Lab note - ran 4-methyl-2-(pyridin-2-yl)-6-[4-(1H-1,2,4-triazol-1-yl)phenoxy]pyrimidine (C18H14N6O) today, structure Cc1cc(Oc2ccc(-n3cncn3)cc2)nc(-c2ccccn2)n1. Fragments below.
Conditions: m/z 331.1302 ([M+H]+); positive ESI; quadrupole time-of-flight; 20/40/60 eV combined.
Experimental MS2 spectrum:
#Ion m/z	rel_int	Ion
78.0341	0.13	C5H4N+
89.0389	0.05
90.0341	0.09
105.0452	0.19
116.0500	0.06
117.0466	0.04
221.0831	0.06
248.0938	0.42
304.1196	0.04
331.1308	1.00	C18H15N6O+
Ion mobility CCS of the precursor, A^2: 181.7
